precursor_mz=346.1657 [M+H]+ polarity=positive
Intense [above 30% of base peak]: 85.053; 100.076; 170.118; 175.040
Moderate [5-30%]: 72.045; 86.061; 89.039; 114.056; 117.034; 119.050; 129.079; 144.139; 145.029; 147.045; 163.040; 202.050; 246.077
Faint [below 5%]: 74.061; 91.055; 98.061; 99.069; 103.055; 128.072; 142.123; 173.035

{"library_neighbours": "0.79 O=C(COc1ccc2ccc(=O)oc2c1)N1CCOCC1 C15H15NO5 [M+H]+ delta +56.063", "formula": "C19H23NO5", "diagnostic_ions": "100.076 = methylene-morpholinium", "smiles": "CC(C)CC1COCCN1C(=O)COc1ccc2ccc(=O)oc2c1", "instrument": "Bruker timsTOF Pro 2", "collision_energy": "40 eV", "ccs": "189.5"}
